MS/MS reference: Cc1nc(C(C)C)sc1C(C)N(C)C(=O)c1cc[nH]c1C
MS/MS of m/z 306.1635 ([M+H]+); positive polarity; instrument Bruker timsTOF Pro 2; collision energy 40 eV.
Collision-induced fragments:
80.049 / 2 C5H6N+, 100.022 / 3 C4H6NS+, 108.045 / 100 C6H6NO+, 126.038 / 6 C6H8NS+, 127.045 / 25 C6H9NS+, 130.069 / 3, 142.069 / 75 C7H12NS+, 168.084 / 7 C9H14NS+
CCS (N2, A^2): 175.9
